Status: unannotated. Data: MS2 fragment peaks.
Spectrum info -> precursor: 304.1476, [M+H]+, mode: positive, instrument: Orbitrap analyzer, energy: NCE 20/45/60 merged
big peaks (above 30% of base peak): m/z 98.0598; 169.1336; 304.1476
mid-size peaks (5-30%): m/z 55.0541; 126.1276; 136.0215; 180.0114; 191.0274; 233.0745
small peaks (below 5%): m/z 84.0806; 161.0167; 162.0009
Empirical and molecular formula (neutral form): C16H21N3OS
What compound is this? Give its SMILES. O=C(NCCCCN1CCCC1)c1nc2ccccc2s1
